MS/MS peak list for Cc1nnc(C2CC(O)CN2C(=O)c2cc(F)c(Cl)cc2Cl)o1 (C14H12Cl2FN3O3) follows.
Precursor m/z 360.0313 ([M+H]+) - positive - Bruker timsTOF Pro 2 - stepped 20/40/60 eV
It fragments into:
162.952(18)
190.948(100)
276.000(16)
360.032(21)
CCS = 174.6
